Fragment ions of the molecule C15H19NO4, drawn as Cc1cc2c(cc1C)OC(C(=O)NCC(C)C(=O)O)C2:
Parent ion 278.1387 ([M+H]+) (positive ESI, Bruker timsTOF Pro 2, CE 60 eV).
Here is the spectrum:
77.040;14 [C6H5+]
91.056;35 [C7H7+]
93.071;12 [C7H9+]
103.055;13 [C8H7+]
104.064;21 [C8H8+]
115.055;5 [C9H7+]
116.063;7 [C9H8+]
117.071;14 [C9H9+]
119.087;100 [C9H11+]
129.072;4 [C10H9+]
147.082;5 [C10H11O+]
175.076;4 [C11H11O2+]
